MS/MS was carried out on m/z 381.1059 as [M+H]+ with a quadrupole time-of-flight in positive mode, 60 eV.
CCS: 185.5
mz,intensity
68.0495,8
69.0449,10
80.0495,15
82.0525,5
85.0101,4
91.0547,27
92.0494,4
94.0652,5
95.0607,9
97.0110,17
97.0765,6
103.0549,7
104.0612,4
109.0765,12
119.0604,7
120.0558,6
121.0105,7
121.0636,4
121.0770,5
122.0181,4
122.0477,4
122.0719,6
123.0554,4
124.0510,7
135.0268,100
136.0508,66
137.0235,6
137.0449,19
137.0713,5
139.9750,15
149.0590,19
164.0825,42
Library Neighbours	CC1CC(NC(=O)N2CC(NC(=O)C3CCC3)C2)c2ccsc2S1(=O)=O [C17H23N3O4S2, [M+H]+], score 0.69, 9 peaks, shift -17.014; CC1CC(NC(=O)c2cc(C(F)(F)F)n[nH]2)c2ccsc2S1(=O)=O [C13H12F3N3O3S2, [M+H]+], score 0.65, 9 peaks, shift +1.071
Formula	C16H20N4O3S2
Smiles	CC1CC(NC(=O)Nc2cn(C)nc2C2CC2)c2ccsc2S1(=O)=O
